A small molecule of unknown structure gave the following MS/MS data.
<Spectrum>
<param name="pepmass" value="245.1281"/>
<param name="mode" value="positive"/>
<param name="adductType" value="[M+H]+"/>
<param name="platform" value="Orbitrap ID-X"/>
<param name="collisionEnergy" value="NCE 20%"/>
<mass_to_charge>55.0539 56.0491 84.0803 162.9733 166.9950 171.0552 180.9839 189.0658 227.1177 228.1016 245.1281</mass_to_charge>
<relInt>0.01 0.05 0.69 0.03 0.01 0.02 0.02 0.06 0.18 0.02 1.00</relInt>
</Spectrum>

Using [M+H]+, the arithmetic 245.1281 - 1.0073 gives 244.1208 Da for M.
For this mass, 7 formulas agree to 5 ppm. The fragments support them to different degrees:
C14H16N2O2 -1.5 ppm, 31%
C9H17ClN6 +2.1 ppm, 5%
C6H18ClFN6O -2.6 ppm, 26%
C7H16N8S -4.3 ppm, 5%
C7H13FN8O +4.9 ppm, 7%
Given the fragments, C14H16N2O2 is the most plausible formula (-1.5 ppm; RDBE 8).
Proposed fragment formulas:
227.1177 C14H15N2O+, loss of water (H2O)
84.0803 C5H10N+, loss of C9H7NO2; tetrahydropyridinium (piperidine type)
56.0491 C3H6N+, loss of C11H11NO2
Hence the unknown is O=C(O)c1ccc2[nH]cc(C3CCNCC3)c2c1, corresponding to C14H16N2O2.
Heads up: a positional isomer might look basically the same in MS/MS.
